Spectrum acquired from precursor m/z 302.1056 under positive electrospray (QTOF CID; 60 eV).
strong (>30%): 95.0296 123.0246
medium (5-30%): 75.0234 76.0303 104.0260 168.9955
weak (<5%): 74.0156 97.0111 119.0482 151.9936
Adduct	[M+H]+
Candidate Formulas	C9H15F4N5S (-0.4 ppm), C14H12FN5O2 (+2.7 ppm), C13H17ClFN3O2 (-3.4 ppm); 36 CHNOPSFCl formulas within 10 ppm
Formula	C14H12FN5O2
Fragments	95.0296 C6H4F+, 75.0234 C6H3+
Smiles	COCc1ncc(-c2noc(-c3ccc(F)cc3)n2)c(N)n1
